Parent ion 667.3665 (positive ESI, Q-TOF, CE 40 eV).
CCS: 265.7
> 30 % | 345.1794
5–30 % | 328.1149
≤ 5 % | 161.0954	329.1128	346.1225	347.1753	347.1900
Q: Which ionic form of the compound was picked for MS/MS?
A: [2M+Na]+
Q: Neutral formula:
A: C17H26N2O4
Q: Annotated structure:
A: COC(=O)C1CC(C2CCCCC2)CN1C(=O)C1CCC(=O)N1
